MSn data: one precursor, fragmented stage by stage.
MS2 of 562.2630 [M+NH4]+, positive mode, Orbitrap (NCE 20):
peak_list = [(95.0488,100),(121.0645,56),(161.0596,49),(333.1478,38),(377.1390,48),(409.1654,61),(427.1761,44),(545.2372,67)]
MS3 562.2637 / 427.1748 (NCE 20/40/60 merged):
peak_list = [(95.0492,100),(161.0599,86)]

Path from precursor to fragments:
C29H40NO10+, minus C5H13NO3 gives C24H27O7+
Question: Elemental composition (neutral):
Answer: C29H36O10
Question: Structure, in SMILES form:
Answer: COC(=O)C=CC12COC(C)(C)C1C(O)C(OC(C)=O)C1(C)C2CCC2(C)C(c3ccoc3)OC(=O)C3OC321
